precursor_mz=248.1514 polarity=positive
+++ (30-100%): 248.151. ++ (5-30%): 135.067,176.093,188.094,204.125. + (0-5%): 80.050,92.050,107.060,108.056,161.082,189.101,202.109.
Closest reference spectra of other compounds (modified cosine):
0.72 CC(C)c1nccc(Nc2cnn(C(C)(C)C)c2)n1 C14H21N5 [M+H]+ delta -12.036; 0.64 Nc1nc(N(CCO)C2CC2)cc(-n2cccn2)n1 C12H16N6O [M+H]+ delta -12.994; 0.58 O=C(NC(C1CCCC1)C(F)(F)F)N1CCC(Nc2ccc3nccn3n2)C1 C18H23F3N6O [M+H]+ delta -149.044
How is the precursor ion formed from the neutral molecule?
[M+H]+
Exact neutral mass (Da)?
247.1433
Anyone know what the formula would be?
C12H17N5O
Deduced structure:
CCN(CCO)c1cc(C2CC2)nc2ncnn12
Which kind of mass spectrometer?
Bruker timsTOF Pro 2
Collision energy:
stepped 20/40/60 eV
Collision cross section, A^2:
156.8
